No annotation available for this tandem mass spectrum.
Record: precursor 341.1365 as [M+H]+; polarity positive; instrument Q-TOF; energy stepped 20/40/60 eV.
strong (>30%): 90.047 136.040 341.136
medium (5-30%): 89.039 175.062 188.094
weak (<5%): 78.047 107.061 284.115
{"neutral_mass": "340.1284", "precursor_ion": "C16H17N6O3+", "fragments": "188.094 C9H10N5+, 175.062 C8H7N4O+, 136.040 C7H6NO2+, 90.047 C7H6+, 89.039 C7H5+", "formula": "C16H16N6O3", "rdbe": "12", "groups": "amide, nitro, benzene ring, pyrimidine", "smiles": "Cc1cc(C)n2nc(C(=O)N(C)Cc3cccc([N+](=O)[O-])c3)nc2n1"}
